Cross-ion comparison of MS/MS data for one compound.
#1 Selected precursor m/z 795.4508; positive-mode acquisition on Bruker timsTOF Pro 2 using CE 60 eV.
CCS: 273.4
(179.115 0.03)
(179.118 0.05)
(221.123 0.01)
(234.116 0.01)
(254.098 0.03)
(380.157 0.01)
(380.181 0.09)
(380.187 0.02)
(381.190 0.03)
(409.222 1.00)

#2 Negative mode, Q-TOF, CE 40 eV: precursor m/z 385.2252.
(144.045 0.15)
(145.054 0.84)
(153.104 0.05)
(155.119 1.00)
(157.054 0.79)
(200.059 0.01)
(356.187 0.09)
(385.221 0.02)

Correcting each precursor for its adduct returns 386.2308 from 795.4508 as [2M+Na]+; 386.2325 from 385.2252 as [M-H]-.
Elemental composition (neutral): C21H30N4O3
Peak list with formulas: from the [2M+Na]+ precursor, 409.222 C21H30N4NaO3+
Which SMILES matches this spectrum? O=C(NCCc1c[nH]c2cccc(OCC)c12)N1CCCC(CNC(C)=O)C1
